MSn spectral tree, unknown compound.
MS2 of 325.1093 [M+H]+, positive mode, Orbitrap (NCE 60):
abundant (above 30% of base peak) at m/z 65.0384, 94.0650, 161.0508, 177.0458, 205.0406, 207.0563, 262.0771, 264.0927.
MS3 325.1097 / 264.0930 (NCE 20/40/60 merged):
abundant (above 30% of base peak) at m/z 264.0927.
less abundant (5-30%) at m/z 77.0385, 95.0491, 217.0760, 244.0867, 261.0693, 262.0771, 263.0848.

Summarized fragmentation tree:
C17H14FN4O2+, minus CH3NO2 gives C16H11FN3+
What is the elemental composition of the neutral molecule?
C17H13FN4O2
Identify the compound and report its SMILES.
c1cccc(Nc2nc(Nc3ccccc3)ncc2F)c1C(=O)O
